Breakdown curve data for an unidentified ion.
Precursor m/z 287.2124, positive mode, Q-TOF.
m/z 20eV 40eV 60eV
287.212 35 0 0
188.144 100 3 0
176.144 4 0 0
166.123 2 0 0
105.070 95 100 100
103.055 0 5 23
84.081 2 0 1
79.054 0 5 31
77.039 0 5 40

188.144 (C13H18N+) dominates at low energy and 105.070 (C8H9+) at high energy.
Adduct	[M+H]+
Fragments	188.144 C13H18N+; 105.070 C8H9+; 103.055 C8H7+; 79.054 C6H7+; 77.039 C6H5+
Formula	C18H26N2O
Name	N-(cyclopropylmethyl)-1-{[(2-methylphenyl)methyl]amino}cyclopentane-1-carboxamide
Smiles	Cc1ccccc1CNC1(C(=O)NCC2CC2)CCCC1
